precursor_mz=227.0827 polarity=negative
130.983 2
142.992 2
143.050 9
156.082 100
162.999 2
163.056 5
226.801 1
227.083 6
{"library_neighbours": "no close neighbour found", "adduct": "[M-H]-", "neutral_mass": "228.0899", "formula": "C13H12N2O2", "fragments": "156.082 C11H10N-", "smiles": "O=C(O)C1CC1c1cnn(-c2ccccc2)c1", "instrument": "Orbitrap ID-X", "collision_energy": "NCE 30%"}
